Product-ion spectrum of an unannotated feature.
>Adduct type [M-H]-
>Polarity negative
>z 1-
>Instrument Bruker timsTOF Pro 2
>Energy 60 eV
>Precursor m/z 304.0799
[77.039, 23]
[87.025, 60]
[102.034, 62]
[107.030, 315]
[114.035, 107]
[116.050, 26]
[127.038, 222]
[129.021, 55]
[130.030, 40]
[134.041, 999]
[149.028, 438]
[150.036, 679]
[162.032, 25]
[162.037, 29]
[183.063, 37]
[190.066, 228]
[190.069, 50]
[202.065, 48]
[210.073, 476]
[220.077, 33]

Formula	C16H13F2NO3
Smiles	O=C(Cc1ccc(F)cc1F)NCc1cccc(C(=O)O)c1
Name	3-{[2-(2,4-difluorophenyl)acetamido]methyl}benzoic acid
